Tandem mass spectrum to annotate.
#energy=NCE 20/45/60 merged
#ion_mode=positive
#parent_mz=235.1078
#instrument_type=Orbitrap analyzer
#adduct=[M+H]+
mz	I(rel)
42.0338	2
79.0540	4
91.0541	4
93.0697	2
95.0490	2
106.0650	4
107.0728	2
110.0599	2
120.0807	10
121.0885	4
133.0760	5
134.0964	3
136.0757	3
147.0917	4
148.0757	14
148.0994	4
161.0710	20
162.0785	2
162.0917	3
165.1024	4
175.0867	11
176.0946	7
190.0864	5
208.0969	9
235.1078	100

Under [M+H]+, neutral M equals 235.1078 - 1.0073 = 234.1005 Da.
At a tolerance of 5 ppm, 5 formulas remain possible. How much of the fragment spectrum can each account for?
C12H14N2O3 +0.3 ppm, 100%
C7H15ClN6O +4.0 ppm, 48%
C6H15N6O2P +4.8 ppm, 78%
C12H14N2O3 accounts for the largest share of fragment intensity and is selected (+0.3 ppm, RDBE 7).
Annotated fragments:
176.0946 C10H12N2O+, loss of C2H3O2
175.0867 C10H11N2O+, loss of acetic acid (C2H4O2)
161.0710 C9H9N2O+, loss of C3H6O2
148.0994 C9H12N2+, loss of C3H3O3
133.0760 C8H9N2+, loss of C4H6O3
Fragment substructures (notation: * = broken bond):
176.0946 *Cc1c(C)nc2onc(C)c2c1C
175.0867 *Cc1c(C)nc2onc(C)c2c1C
161.0710 *c1c(C)nc2onc(C)c2c1C
Name: 3-{trimethyl-[1,2]oxazolo[5,4-b]pyridin-5-yl}propanoic acid; Formula: C12H14N2O3; SMILES: Cc1nc2onc(C)c2c(C)c1CCC(=O)O
